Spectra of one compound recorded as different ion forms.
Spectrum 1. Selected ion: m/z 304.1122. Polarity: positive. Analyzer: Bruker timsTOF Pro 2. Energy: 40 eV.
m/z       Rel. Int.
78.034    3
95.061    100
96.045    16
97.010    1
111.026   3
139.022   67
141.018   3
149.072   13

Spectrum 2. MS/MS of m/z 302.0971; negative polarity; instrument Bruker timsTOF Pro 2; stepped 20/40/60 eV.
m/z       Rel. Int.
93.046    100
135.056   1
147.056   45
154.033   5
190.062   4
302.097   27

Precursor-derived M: 303.1049 from 304.1122 as [M+H]+, 303.1044 from 302.0971 as [M-H]-.
Formula: C15H17N3O2S
Fragments: from the [M+H]+ precursor, 149.072 C8H9N2O+; 139.022 C7H7OS+; 111.026 C6H7S+; 95.061 C5H7N2+
Smiles: CCc1ccsc1C(=O)NCCC(=O)Nc1ccncc1
